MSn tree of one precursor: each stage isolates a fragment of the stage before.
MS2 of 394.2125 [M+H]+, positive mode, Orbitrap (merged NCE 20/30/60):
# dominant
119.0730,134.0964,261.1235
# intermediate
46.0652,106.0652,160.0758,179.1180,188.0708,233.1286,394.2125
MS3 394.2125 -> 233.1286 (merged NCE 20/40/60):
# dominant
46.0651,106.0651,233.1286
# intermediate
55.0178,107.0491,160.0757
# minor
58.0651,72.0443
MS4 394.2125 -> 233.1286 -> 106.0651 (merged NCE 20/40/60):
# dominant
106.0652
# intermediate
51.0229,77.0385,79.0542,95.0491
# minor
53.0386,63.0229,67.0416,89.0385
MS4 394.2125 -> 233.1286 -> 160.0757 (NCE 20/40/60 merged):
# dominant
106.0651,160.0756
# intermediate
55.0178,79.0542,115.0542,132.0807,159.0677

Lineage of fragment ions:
C23H28N3O3+ -(C10H11NO)-> C13H17N2O2+ -(C6H9NO2)-> C7H8N+
C23H28N3O3+ -(C10H11NO)-> C13H17N2O2+ -(C3H7NO)-> C10H10NO+
1. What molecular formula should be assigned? C23H27N3O3
2. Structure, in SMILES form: N(C)(C)C(=O)Cc1ccc(NC(=O)C2CC(=O)N(c3ccccc3CC)C2)cc1
